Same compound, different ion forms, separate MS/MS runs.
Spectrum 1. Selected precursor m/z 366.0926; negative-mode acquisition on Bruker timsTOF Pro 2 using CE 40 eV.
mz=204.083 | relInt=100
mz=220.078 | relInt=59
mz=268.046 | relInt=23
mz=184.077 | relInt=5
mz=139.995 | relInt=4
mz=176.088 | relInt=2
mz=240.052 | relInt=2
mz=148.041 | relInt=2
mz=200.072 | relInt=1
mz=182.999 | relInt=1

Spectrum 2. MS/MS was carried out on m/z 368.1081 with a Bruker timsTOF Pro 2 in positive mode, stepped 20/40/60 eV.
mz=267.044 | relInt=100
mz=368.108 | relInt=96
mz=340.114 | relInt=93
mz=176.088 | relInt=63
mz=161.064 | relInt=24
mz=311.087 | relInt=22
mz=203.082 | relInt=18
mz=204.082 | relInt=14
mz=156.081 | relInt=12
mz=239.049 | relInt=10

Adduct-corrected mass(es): 367.0999 from 366.0926 as [M-H]-; 367.1008 from 368.1081 as [M+H]+.
Formula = C16H18FN3O4S
Fragments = from the [M-H]- precursor, 268.046 C12H11FNO3S-; 204.083 C12H11FNO-; 184.077 C12H10NO-
Smiles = O=C1CN(S(=O)(=O)c2ccc(C(=O)N3CCC=C(F)C3)cc2)CCN1
